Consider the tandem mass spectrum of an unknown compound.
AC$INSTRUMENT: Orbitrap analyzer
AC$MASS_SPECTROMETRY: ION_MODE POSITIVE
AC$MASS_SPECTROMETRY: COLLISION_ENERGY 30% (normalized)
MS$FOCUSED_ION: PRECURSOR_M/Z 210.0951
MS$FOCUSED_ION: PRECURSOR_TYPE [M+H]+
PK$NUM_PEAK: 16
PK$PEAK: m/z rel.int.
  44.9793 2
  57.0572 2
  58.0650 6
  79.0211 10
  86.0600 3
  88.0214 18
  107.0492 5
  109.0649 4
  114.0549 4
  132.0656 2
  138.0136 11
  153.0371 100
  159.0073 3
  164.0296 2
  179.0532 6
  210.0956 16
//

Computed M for [M+H]+: 210.0951 - 1.0073 = 209.0878
Candidates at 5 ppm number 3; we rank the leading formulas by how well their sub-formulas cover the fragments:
C11H15NOS +1.9 ppm, 95%
C8H16FNO2S -3.6 ppm, 29%
C6H10F3N5 -4.8 ppm, 5%
Best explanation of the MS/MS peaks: C11H15NOS (+1.9 ppm, RDBE 5).
Assign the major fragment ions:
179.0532 C10H11OS+, loss of methylamine (CH5N)
153.0371 C8H9OS+, loss of C3H7N
138.0136 C7H6OS+, loss of C4H10N
88.0214 C3H6NS+, loss of C8H10O
58.0650 C3H8N+, loss of C8H8OS
Substructures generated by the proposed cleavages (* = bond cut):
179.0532 *CCSc1ccc(OC)cc1C*
138.0136 *Sc1ccc(OC)cc1*
88.0214 *SCCN(*)C
With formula C11H15NOS, the structure that explains the spectrum is COc1ccc2c(c1)CN(C)CCS2.
